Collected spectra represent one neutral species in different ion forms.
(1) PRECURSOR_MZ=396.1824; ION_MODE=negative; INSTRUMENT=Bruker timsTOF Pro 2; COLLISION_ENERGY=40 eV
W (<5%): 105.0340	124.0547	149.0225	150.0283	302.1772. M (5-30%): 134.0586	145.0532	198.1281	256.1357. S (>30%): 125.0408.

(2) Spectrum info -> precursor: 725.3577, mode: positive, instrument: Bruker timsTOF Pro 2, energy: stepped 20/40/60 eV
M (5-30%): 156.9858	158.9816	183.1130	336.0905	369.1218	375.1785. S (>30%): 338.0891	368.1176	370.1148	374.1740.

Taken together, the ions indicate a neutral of 351.1842 from 396.1824 as [M+HCOO]-, 351.1842 from 725.3577 as [2M+Na]+.
Give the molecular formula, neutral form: C19H26FNO4
Assign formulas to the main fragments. from the [M+HCOO]- precursor, 145.0532 C9H7NO-; 125.0408 C7H6FO-; 105.0340 C7H5O-
Which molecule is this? N-[(1R,3R)-3-ethoxy-7-oxaspiro[3.5]nonan-1-yl]-2-(2-fluoro-5-methylphenoxy)acetamide
Which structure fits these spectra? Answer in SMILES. CCOC1CC(NC(=O)COc2cc(C)ccc2F)C12CCOCC2
